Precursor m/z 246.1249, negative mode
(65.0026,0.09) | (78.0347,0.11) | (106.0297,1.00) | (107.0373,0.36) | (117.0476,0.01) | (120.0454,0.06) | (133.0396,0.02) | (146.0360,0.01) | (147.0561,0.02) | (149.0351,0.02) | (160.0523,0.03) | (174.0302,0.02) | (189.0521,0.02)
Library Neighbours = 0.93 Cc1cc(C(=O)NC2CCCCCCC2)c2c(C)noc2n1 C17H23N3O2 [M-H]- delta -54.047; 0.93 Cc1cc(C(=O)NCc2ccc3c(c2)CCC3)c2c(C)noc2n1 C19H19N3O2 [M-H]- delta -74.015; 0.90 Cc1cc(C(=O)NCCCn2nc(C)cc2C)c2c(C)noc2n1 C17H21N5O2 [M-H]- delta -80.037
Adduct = [M-H]-
Neutral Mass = 247.1321
Formula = C13H17N3O2
Smiles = Cc1cc(C(=O)NCC(C)C)c2c(C)noc2n1
Instrument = Bruker timsTOF Pro 2
Collision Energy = 40 eV
Ccs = 169.3
